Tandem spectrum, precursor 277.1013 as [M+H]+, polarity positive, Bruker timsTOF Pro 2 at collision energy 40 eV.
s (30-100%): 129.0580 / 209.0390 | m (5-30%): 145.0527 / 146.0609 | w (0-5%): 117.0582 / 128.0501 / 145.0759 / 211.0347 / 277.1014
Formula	C14H16N2O2S
Smiles	CC1CC(NS(=O)(=O)c2cccc3ccncc23)C1
